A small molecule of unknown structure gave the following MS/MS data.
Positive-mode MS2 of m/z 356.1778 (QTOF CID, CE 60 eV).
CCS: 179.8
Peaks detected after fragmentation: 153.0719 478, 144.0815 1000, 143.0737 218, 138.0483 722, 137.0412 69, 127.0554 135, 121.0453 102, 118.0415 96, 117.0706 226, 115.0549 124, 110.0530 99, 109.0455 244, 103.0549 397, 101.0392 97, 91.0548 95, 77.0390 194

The [M+H]+ assignment implies a neutral mass of 356.1778 - 1.0073 = 355.1705 Da.
46 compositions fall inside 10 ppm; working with C20H22FN3O2 (+2.6 ppm; RDBE 11).
The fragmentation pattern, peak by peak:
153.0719 C9H10FO+, loss of C11H13N3O
127.0554 C7H8FO+, loss of C13H15N3O
121.0453 C8H6F+, loss of C12H17N3O2
110.0530 C7H7F+, loss of C13H16N3O2
109.0455 C7H6F+, loss of C13H17N3O2; fluorobenzyl
91.0548 C7H7+, loss of C13H16FN3O2; benzyl/tropylium
77.0390 C6H5+, loss of C14H18FN3O2; phenyl
Observed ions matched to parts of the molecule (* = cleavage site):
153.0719 *C(C)c1ccc(OC)c(F)c1
127.0554 *c1ccc(OC)c(F)c1
121.0453 *c1ccc(C(*)C)cc1F
This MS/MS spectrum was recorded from COc1ccc(C(C)NC(=O)NCCc2c[nH]c3ccccc23)cc1F, which has the formula C20H22FN3O2.
